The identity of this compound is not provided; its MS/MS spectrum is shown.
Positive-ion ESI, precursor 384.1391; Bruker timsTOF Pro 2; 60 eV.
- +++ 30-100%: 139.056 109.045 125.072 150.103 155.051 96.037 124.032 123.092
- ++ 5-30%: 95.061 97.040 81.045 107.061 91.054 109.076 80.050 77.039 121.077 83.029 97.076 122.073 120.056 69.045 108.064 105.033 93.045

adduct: [M+H]+
neutral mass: 383.1315
precursor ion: C17H23FN3O4S+
fragments: 139.056 C8H8FO+, 123.092 C7H11N2+, 109.045 C7H6F+, 107.061 C6H7N2+, 97.040 C4H5N2O+, 96.037 C6H5F+, 95.061 C5H7N2+, 81.045 C4H5N2+
diagnostic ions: 109.045 = fluorobenzyl, 77.039 = phenyl
formula: C17H22FN3O4S
rdbe: 8
groups: methoxy; sulfonamide; benzene ring; morpholine; pyrazole; aryl fluoride
smiles: CCn1cc(C2CN(S(=O)(=O)c3ccc(OC)c(F)c3C)CCO2)cn1
